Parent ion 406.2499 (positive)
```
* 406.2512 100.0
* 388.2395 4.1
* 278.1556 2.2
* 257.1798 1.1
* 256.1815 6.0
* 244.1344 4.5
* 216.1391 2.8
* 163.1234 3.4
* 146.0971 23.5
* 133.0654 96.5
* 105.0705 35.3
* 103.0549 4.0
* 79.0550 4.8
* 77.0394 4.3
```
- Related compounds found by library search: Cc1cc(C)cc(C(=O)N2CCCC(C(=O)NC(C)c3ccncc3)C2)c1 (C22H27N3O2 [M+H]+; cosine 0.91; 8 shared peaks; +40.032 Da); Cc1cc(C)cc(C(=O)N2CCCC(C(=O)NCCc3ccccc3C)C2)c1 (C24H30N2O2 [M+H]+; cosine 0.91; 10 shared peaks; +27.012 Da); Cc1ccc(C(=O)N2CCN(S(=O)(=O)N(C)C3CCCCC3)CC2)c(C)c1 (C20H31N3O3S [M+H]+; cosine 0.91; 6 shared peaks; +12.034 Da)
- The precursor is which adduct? [M+H]+
- Predicted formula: C25H31N3O2
- Can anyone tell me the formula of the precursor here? C25H32N3O2+
- Give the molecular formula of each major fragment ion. 146.0971 C10H12N+, 133.0654 C9H9O+, 105.0705 C8H9+
- Top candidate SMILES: Cc1cc(C)cc(C(=O)N2CCCC(C(=O)NCc3ccc4c(n3)CCCC4)C2)c1
- Instrument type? Bruker timsTOF Pro 2
- Which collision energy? stepped 20/40/60 eV
- Collision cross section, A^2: 197.7
